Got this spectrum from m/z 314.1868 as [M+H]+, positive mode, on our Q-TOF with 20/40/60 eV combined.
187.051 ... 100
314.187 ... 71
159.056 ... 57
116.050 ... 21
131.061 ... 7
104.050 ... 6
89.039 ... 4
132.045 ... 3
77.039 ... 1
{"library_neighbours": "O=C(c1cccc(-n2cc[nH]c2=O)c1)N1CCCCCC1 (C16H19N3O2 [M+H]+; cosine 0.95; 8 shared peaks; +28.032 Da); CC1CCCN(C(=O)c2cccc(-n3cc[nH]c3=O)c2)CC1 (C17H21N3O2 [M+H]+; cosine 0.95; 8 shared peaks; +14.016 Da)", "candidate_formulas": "C18H23N3O2 (+1.6 ppm), C15H24FN3O3 (-2.1 ppm), C10H28ClN7S (-6.4 ppm), C11H28N3O5P (+9.2 ppm); 26 CHNOPSFCl formulas within 10 ppm", "formula": "C18H23N3O2", "groups": "amide, benzene ring, piperidine, imidazole", "smiles": "CC(C)C1CCN(C(=O)c2cccc(-n3cc[nH]c3=O)c2)CC1"}
